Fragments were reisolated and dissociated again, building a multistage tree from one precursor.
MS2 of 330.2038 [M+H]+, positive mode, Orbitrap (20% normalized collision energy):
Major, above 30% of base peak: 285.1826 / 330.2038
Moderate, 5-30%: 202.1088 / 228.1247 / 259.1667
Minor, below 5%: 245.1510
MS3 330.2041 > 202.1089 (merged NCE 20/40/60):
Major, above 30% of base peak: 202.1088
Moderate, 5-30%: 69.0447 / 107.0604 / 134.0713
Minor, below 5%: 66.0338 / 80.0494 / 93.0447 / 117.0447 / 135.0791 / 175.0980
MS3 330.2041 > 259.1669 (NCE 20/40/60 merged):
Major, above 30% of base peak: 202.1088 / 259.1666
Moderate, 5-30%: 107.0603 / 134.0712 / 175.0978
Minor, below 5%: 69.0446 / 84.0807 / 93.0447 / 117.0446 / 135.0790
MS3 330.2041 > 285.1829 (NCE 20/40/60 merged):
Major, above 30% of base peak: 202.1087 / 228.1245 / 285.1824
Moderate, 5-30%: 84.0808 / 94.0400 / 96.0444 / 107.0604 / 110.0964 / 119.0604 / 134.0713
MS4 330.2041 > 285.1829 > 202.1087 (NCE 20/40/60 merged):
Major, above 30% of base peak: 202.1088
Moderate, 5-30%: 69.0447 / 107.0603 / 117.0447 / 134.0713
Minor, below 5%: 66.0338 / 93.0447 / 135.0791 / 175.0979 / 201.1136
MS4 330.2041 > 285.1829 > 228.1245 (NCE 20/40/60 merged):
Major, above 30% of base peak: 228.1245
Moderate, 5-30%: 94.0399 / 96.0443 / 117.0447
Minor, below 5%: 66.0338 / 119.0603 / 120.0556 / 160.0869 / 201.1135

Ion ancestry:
C16H24N7O+ -(C6H12N2O)-> C10H12N5+
C16H24N7O+ -(C3H5NO)-> C13H19N6+
C16H24N7O+ -(CH3NO)-> C15H21N6+ -(C5H9N)-> C10H12N5+
C16H24N7O+ -(CH3NO)-> C15H21N6+ -(C3H7N)-> C12H14N5+
Question: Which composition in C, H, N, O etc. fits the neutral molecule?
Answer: C16H23N7O
Question: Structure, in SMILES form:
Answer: Cc1cc(-n2cccn2)nc(N2CCN(C(C)(C)C(N)=O)CC2)n1
